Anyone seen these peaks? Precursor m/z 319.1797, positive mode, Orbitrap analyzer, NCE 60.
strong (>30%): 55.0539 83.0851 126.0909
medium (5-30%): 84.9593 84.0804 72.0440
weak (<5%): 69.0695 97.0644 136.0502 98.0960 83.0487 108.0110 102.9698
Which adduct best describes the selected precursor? [M+H]+. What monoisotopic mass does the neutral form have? 318.1726. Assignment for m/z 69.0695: C5H9+. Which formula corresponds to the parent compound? C13H26N4O3S. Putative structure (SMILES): CC1CCN(C(=O)N2CCN(S(=O)(=O)N(C)C)CC2)CC1.
